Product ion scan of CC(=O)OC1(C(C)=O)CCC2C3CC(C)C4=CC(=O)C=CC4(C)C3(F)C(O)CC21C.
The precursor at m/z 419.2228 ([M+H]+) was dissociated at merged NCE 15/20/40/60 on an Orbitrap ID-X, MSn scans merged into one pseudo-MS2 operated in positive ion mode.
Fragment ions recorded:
intense (>30%):
279.174
moderate (5-30%):
43.018 / 91.054 / 105.070 / 121.065 / 135.080 / 161.096 / 165.070 / 185.096 / 189.070 / 237.127 / 249.127 / 321.184 / 339.195
faint (<5%):
107.085 / 119.085 / 142.077 / 222.104 / 297.185 / 303.174
